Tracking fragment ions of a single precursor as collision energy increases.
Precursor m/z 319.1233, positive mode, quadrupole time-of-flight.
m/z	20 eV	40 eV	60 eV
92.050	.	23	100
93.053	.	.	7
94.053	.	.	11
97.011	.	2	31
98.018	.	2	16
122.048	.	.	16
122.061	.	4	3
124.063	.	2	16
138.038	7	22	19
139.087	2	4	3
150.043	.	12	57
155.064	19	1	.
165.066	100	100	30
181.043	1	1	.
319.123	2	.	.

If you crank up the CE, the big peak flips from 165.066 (C8H9N2O2+) to 92.050 (C6H6N+).
ADDUCT	[M+H]+
FORMULA	C15H18N4O2S
SMILES	COc1ccc(C)nc1NC(=O)NCc1nc(C2CC2)cs1
NAME	3-[(4-cyclopropyl-1,3-thiazol-2-yl)methyl]-1-(3-methoxy-6-methylpyridin-2-yl)urea
